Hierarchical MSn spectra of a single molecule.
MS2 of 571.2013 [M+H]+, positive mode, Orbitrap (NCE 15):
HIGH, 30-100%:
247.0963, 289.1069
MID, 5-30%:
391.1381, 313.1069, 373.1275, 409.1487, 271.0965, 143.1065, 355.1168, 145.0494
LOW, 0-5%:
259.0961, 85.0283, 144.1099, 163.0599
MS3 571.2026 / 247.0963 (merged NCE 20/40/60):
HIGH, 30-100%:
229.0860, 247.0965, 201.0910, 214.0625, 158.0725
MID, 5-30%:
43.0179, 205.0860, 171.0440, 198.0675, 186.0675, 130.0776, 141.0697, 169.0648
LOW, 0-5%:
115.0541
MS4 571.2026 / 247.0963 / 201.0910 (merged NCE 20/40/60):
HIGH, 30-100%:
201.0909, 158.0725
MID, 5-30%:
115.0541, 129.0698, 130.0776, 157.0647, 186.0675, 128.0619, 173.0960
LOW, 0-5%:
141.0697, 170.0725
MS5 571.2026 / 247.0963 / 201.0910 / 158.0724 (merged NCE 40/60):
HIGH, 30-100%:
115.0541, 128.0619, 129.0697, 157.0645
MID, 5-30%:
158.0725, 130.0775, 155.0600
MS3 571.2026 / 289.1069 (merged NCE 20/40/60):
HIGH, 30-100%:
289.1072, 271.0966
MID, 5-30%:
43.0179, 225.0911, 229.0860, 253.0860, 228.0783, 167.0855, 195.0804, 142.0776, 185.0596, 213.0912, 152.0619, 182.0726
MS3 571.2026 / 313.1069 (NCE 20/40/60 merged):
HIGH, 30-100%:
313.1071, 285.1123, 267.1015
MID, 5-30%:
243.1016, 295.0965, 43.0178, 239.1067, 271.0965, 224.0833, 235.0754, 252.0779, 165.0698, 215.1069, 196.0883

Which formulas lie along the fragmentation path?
C26H35O14+, minus C12H20O10 gives C14H15O4+, minus CH2O2 gives C13H13O2+, minus C2H3O gives C11H10O+
C26H35O14+, minus C10H18O9 gives C16H17O5+
C26H35O14+, minus C8H18O9 gives C18H17O5+
What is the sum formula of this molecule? C26H34O14. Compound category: Organooxygen compounds. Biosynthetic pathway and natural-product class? Polyketides / Naphthalenes. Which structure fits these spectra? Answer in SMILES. C1(COC2OC(CO)C(O)C(O)C2O)OC(Oc2cc(OC)cc3cc(C)c(C(C)=O)c(O)c23)C(O)C(O)C1O. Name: Torachrysone gentiobioside.
